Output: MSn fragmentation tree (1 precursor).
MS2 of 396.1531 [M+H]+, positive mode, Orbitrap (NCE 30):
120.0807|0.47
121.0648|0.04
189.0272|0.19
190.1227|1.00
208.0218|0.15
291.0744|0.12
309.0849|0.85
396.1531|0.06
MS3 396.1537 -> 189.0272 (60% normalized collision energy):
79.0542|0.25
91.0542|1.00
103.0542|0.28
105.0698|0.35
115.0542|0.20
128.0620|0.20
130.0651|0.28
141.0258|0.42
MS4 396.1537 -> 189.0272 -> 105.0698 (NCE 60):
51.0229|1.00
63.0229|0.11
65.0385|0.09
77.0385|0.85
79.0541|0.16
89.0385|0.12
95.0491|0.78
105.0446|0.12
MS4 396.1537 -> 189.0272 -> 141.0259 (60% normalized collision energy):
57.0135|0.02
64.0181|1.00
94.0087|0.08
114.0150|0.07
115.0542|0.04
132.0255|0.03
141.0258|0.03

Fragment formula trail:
C19H21F3N3O3+ -(C12H17NO2)-> C7H4F3N2O+ -(CHFO)-> C6H3F2N2+
- Molecular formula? C19H20F3N3O3
- Propose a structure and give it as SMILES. O=C(NC(CN1CCOCC1)c1ccccc1)c1cc(C(F)(F)F)c[nH]c1=O
